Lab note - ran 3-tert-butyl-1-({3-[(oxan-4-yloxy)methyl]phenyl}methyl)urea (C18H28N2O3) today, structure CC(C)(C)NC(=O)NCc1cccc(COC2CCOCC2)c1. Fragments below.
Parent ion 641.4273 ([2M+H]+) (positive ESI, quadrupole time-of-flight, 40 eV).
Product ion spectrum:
105.070/36 (C8H9+)
120.081/116 (C8H10N+)
163.087/999 (C9H11N2O+)
205.122/26 (C13H17O2+)
219.150/656 (C13H19N2O+)
222.150/176 (C13H20NO2+)
265.156/54 (C14H21N2O3+)
321.217/99 (C18H29N2O3+)
